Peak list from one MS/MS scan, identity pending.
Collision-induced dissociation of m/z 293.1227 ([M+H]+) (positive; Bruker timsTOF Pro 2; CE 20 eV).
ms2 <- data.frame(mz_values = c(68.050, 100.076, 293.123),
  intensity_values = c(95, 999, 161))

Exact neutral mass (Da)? 292.1147. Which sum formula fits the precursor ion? C11H16F3N4O2+. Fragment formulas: 100.076 C5H10NO+; 68.050 C4H6N+. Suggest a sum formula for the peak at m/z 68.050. C4H6N+. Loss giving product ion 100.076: C6H6F3N3O. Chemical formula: C11H15F3N4O2. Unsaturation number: 5. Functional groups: amide, methoxy, secondary amine, pyrrolidine, pyrazole, trifluoromethyl. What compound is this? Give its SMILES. COC1CNC(C(=O)Nc2cnn(CC(F)(F)F)c2)C1.
